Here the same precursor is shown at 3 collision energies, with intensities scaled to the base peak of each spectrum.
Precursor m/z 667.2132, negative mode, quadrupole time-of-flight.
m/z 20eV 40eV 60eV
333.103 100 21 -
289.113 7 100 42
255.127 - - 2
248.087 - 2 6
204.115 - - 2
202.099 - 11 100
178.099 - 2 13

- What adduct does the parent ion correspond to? [2M-H]-
- Top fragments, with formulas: 333.103 C15H17N4O3S-; 289.113 C14H17N4OS-; 178.099 C9H12N3O-
- Top-ranked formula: C15H18N4O3S
- Which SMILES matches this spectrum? O=C(O)c1csc(CCNC(=O)c2ccnn2C2CCCC2)n1
